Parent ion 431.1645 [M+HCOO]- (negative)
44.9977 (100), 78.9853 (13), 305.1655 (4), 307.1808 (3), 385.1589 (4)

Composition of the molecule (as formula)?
C21H26N2O3S
Major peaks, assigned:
385.1589 C21H25N2O3S-, 305.1655 C20H21N2O-, 78.9853 CH3O2S-
Any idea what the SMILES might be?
CS(=O)(=O)N(CC(=O)NC1CCCCC1)c1ccc2c3c(cccc13)CC2
Which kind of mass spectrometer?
Orbitrap ID-X
CE:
NCE 20
